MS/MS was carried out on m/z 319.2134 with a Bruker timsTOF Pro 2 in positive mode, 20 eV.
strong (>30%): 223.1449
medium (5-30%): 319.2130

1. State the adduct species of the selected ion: [M+H]+
2. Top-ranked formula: C17H26N4O2
3. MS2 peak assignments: 223.1449 C12H19N2O2+
4. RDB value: 7
5. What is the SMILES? Cc1cc(C)n(CC2CCCCN2C(=O)C2CCC(=O)NC2)n1
